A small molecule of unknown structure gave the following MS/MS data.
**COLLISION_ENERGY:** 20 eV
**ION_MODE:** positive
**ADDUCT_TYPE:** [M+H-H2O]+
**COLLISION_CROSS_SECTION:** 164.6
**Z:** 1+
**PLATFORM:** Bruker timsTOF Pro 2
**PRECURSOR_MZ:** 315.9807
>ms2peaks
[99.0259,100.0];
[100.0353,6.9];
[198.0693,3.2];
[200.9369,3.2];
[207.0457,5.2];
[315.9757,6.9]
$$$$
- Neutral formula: C12H13BrFNO2S
- Output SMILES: C(=O)(NCC1(O)CCSC1)c1cc(Br)ccc1F
